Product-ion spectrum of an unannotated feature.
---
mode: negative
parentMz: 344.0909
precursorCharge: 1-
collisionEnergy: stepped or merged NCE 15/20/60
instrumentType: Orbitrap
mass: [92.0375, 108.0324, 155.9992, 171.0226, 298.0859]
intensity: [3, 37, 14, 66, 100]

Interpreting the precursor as [M+HCOO]- gives M = 344.0909 - 44.9982, i.e. 299.0927 Da.
Considering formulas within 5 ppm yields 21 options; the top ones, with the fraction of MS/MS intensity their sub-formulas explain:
C11H19ClFNO5 -2.9 ppm, 82%
C10H19F2N3OS2 -3.6 ppm, 100%
C12H17N3O4S -4.3 ppm, 100%
Tie-break: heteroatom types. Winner C12H17N3O4S (-4.3 ppm, RDBE 6); runner-up C10H19F2N3OS2 needs more element kinds.
Consistent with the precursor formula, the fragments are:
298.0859 C12H16N3O4S-, loss of formic acid from the adduct (CH2O2)
171.0226 C6H7N2O2S-, loss of C7H11NO4
155.9992 C5H4N2O2S-, loss of C8H14NO4
108.0324 C5H4N2O-, loss of C8H14NO5S
92.0375 C5H4N2-, loss of C8H14NO6S
Which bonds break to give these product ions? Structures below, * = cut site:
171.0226 *Nc1ccc(S(C)(=O)=O)nc1
155.9992 *Nc1ccc(S(*)(=O)=O)nc1
92.0375 *Nc1ccc(*)nc1
It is 3-(6-methanesulfonylpyridin-3-yl)-1-(oxan-4-yl)urea, C12H17N3O4S; SMILES string CS(=O)(=O)c1ccc(NC(=O)NC2CCOCC2)cn1.
